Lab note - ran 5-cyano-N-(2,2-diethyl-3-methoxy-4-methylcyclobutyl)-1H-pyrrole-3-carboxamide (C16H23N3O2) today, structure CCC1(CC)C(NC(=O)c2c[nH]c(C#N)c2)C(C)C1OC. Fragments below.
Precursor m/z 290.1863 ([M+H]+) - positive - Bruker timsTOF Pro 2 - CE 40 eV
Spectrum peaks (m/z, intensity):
67.0553:5.2
77.0395:5.2
79.0550:28.0
81.0706:100.0
85.0658:6.2
91.0301:3.2
93.0459:3.3
93.0704:4.8
95.0863:22.0
99.0814:3.4
108.0939:3.1
113.0964:3.7
119.0244:41.8
121.1015:2.7
123.1174:23.1
140.1442:11.9
CCS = 177.0
